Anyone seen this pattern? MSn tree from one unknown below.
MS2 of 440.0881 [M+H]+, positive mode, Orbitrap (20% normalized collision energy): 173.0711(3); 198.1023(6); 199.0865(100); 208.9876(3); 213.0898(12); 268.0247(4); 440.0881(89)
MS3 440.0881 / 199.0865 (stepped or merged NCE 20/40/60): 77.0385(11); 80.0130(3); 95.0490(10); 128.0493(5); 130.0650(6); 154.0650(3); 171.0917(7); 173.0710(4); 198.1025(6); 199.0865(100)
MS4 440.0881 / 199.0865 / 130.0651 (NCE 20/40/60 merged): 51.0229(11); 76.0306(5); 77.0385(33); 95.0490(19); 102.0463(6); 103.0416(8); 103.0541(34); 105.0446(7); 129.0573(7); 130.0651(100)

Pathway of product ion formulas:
C19H17F3N3O4S+, minus C7H6F3NO3S gives C12H11N2O+
Question: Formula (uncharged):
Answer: C19H16F3N3O4S
Question: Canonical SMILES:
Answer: O=c1ccc(-c2ccccc2)nn1CCNS(=O)(=O)c1ccc(OC(F)(F)F)cc1
